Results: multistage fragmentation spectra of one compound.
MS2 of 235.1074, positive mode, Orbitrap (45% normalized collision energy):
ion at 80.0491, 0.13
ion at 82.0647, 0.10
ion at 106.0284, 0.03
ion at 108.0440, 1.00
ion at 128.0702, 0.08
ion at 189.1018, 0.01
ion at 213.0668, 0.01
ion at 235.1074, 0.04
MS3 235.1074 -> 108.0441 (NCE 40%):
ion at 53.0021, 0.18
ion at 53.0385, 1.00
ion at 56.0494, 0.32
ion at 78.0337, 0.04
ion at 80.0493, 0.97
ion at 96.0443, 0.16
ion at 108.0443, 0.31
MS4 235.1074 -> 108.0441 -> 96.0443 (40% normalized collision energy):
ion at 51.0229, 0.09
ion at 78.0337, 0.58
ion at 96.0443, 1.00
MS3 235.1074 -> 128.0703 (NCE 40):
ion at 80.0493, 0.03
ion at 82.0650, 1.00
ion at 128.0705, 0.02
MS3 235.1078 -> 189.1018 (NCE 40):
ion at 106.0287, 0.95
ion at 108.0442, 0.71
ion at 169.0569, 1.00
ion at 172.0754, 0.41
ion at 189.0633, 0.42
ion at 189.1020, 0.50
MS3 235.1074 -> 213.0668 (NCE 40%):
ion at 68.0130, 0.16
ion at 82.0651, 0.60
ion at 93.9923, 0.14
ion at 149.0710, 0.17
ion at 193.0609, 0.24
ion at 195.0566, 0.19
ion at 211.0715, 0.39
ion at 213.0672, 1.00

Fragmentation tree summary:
C12H15N2O3+ -(C6H9NO2)-> C6H6NO+ -(C)-> C5H6NO+
C12H15N2O3+ -(C6H5NO)-> C6H10NO2+
C12H15N2O3+ -(CH2O2)-> C11H13N2O+
C12H15N2O3+ -(H6O)-> C12H9N2O2+
{"adduct": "[M+H]+", "formula": "C12H14N2O3", "smiles": "N1(C(=O)c2cccnc2)CCC(C(=O)O)CC1"}
